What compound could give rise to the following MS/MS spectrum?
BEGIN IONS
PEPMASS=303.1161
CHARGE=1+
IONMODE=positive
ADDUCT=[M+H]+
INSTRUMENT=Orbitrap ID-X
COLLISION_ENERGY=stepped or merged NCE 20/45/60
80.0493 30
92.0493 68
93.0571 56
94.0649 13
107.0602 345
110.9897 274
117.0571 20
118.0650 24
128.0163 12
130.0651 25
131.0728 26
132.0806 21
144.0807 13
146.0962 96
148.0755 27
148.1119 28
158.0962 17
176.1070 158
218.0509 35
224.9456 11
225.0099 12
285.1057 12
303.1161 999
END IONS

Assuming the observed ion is [M+H]+, M is 303.1161 - 1.0073 = 302.1088 Da.
Mass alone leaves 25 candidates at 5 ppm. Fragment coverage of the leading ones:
C16H18N2O2S -0.2 ppm, 98%
C11H19ClN6S +2.6 ppm, 74%
C13H19FN2O3S -4.0 ppm, 95%
C9H15FN8OS +4.9 ppm, 97%
Given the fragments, C16H18N2O2S is the most plausible formula (-0.2 ppm; RDBE 9).
Given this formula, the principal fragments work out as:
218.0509 C11H10N2OS+, loss of C5H9O
176.1070 C11H14NO+, loss of C5H5NOS
146.0962 C10H12N+, loss of C6H7NO2S
110.9897 C5H3OS+, loss of C11H16N2O
107.0602 C6H7N2+, loss of C10H12O2S
93.0571 C6H7N+, loss of C10H12NO2S
92.0493 C6H6N+, loss of C10H13NO2S
Structural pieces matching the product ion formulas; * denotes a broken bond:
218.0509 *C(NC(=O)c1ccsc1)c1cccnc1
176.1070 *C(c1cccnc1)C1CCOCC1
110.9897 *C(=O)c1ccsc1
107.0602 *NC(*)c1cccnc1
Output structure O=C(NC(c1cccnc1)C1CCOCC1)c1ccsc1, formula C16H18N2O2S.
